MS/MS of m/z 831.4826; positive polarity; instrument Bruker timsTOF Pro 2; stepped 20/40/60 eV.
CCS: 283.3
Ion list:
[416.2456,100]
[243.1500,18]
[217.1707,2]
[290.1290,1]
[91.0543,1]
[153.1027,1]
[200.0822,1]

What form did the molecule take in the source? [2M+H]+
Deduce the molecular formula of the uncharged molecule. C25H29N5O
Please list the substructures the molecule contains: tertiary amine, urea, benzene ring, pyrrolidine, pyrazole
Structure, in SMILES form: c1ccc(CN2CCC3(CCN(C(=O)Nc4cn(C)nc4-c4ccccc4)C3)C2)cc1
